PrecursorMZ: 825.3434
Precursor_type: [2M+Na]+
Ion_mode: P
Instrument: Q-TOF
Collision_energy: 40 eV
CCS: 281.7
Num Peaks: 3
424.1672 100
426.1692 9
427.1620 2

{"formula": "C21H27N3O3S"}
